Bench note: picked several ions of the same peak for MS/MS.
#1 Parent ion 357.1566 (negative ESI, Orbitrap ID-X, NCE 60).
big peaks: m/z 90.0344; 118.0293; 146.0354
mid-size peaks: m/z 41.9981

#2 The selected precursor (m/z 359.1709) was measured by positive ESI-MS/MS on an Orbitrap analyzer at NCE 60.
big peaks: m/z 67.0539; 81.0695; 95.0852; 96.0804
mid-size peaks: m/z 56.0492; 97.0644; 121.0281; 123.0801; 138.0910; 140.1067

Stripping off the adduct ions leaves 358.1639 from 357.1566 as [M-H]-, 358.1636 from 359.1709 as [M+H]+.
1. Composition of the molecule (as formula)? C18H22N4O4
2. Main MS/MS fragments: from the [M+H]+ precursor, 138.0910 C8H12NO+; 96.0804 C6H10N+; 95.0852 C7H11+; 81.0695 C6H9+; 67.0539 C5H7+
3. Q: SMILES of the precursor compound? O=C(O)CCC1CCCN(C(=O)CCn2nnc3ccccc3c2=O)C1
